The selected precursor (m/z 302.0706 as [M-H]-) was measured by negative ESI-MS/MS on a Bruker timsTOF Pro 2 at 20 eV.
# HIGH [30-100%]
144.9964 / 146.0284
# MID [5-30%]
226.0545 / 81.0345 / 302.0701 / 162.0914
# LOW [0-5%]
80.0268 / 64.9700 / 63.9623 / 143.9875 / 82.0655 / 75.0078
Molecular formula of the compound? C12H17NO6S. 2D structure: COCC1(C(=O)O)CCCN1S(=O)(=O)c1ccc(C)o1. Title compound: 2-(methoxymethyl)-1-[(5-methylfuran-2-yl)sulfonyl]pyrrolidine-2-carboxylic acid.
